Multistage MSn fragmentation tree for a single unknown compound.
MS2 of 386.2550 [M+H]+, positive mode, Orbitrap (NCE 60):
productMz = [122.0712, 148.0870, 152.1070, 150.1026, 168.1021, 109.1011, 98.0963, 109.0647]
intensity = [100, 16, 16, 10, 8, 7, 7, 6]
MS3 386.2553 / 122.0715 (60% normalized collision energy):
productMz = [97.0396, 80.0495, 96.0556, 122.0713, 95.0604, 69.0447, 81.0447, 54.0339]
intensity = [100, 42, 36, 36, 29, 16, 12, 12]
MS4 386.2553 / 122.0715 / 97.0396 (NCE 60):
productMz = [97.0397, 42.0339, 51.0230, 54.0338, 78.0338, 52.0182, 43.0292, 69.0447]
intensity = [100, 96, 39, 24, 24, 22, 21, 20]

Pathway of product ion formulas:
C21H32N5O2+, minus C15H24N2O2 gives C6H8N3+
1. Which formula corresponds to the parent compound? C21H31N5O2
2. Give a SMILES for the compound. O=C1CC2(CCCC2)CC(=O)N1CCCCN1CCN(c2ncccn2)CC1
3. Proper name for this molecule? buspirone
